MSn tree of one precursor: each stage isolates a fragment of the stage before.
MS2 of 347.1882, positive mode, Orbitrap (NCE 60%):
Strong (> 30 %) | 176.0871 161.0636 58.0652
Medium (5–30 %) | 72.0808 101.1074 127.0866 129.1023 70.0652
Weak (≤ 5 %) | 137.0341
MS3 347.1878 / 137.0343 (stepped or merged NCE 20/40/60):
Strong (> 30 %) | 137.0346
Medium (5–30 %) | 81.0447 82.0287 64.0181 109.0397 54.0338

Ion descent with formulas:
C18H24FN4O2+, minus C12H19FN2 gives C6H5N2O2+
1. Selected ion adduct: [M+H]+
2. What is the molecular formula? C18H23FN4O2
3. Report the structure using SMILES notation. CC1CN(C(=O)NCCc2cn(C)c3cc(F)ccc23)CC(=O)N1C
